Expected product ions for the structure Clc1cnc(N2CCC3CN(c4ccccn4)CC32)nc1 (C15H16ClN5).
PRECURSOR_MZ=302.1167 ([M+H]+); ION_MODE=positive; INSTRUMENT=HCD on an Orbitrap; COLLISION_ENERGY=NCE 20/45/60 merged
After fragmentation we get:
107.0600; 25
130.0163; 11
142.0164; 11
173.1073; 9
208.0636; 48
302.1167; 100
